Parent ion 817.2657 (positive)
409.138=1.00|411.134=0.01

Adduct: [2M+H]+
Formula: C18H24N4O3S2
Instrument: Bruker timsTOF Pro 2
Collision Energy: 20 eV
Ccs: 289.5
